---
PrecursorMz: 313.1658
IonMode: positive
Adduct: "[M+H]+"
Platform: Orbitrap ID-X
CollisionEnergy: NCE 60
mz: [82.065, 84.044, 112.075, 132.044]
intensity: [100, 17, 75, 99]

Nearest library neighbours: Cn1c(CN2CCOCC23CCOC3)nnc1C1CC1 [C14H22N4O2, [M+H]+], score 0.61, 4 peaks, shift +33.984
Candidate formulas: C17H20N4O2 (-0.3 ppm), C12H21ClN8 (+2.4 ppm), C11H26Cl2N6 (-3.4 ppm), C12H20F4N4O (+3.8 ppm); 17 CHNOPSFCl formulas within 5 ppm
Formula: C17H20N4O2
Formula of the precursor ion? C17H21N4O2+
Present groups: urea; benzene ring; morpholine; pyrrolidine; pyrazole
Give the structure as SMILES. O=C(Nc1cccc(Cn2cccn2)c1)N1C2CCC1COC2
